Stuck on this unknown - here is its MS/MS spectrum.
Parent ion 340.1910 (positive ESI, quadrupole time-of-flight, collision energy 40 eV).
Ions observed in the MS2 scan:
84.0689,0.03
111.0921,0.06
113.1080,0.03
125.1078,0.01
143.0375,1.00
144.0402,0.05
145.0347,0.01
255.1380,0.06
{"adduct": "[M+H]+", "neutral_mass": "339.1826", "precursor_ion": "C16H27ClN5O+", "fragments": "255.1380 C12H20ClN4+, 143.0375 C6H8ClN2+, 111.0921 C6H11N2+", "formula": "C16H26ClN5O", "rdbe": "6", "groups": "amide; tertiary amine; piperazine; pyrazole; aryl chloride", "smiles": "N(C(=O)C(C)N1CCN(Cc2c(Cl)c(C)nn2C)CC1)C1CC1"}
